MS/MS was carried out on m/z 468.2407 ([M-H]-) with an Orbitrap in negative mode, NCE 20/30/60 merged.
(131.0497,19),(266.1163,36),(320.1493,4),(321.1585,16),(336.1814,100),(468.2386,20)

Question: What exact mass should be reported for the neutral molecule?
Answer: 469.2478
Question: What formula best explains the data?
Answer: C28H31N5O2
Question: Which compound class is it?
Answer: Organoheterocyclic compounds > Pyrrolopyrimidines
Question: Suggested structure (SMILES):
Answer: CC1(C)C(=O)N(C2CCc3c(O)cccc32)c2nc(Nc3cccc(CN4CCCC4)c3)ncc21
